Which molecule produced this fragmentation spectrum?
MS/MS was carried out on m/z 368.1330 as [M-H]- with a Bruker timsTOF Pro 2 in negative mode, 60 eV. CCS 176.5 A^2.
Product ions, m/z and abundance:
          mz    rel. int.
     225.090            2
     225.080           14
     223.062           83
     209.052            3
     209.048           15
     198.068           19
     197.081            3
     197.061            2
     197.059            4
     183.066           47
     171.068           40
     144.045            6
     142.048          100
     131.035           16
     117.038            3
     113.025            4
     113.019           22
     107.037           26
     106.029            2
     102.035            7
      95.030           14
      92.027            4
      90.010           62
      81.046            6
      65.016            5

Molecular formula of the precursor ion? C19H16F2N5O-
Which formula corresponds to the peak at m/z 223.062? C12H7N4O-
Formula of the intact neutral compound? C19H17F2N5O
Detected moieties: amide; nitrile; benzene ring; pyrazole; pyrimidine; aryl fluoride
2D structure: Cc1nc2c(C#N)cnn2c(C)c1CCC(=O)N(C)c1cc(F)ccc1F
